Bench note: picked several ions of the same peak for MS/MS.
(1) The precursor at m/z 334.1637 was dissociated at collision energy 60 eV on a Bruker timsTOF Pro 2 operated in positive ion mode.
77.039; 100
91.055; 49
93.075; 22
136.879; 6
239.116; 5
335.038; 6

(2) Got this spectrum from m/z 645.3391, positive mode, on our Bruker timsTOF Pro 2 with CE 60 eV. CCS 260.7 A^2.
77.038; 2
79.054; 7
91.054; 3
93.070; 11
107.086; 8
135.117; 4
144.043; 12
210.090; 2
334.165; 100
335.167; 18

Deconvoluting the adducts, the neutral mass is 311.1745 from 334.1637 as [M+Na]+; 311.1749 from 645.3391 as [2M+Na]+.
1. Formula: C17H21N5O
2. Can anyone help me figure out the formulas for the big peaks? from the [2M+Na]+ precursor, 334.165 C17H21N5NaO+; 144.043 C7H7NNaO+; 79.054 C6H7+
3. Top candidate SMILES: C=C(C)Cn1nnc(C2(NC(=O)c3ccccc3)CCCC2)n1
4. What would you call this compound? N-{1-[2-(2-methylprop-2-en-1-yl)-2H-1,2,3,4-tetrazol-5-yl]cyclopentyl}benzamide
